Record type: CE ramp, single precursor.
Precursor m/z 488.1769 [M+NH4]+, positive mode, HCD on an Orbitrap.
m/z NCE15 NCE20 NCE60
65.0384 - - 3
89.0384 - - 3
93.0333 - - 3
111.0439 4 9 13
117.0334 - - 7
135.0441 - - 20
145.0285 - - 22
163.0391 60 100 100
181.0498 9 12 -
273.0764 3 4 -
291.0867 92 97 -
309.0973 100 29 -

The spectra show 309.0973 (C15H17O7+) as the strongest signal at low energy, with 163.0391 (C9H7O3+) taking its place at high energy.
1. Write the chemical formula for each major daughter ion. 309.0973 C15H17O7+, 291.0867 C15H15O6+, 181.0498 C9H9O4+, 163.0391 C9H7O3+, 145.0285 C9H5O2+, 135.0441 C8H7O2+, 111.0439 C6H7O2+
2. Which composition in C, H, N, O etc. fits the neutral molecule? C21H26O12
3. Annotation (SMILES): O=C(C=Cc1ccc(O)c(O)c1)OC1C(O)C=CC(OC2OC(CO)C(O)C(O)C2O)C1O
